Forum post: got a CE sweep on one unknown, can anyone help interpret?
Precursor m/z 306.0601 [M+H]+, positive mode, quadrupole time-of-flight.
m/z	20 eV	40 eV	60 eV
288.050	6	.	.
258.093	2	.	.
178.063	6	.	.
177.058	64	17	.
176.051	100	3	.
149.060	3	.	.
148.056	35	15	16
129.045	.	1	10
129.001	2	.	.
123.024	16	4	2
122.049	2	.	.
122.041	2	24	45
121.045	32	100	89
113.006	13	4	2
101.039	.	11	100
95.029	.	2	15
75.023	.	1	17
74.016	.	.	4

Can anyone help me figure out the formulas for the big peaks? 176.051 C10H7FNO+, 148.056 C9H7FN+, 113.006 C5H5OS+, 95.029 C6H4F+, 75.023 C6H3+
Chemical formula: C15H12FNO3S
Please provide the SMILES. c1(C)occc1S(=O)Cc1coc(-c2ccc(F)cc2)n1
Library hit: 2-(4-fluorophenyl)-4-{[(2-methylfuran-3-yl)sulfinyl]methyl}-1,3-oxazole
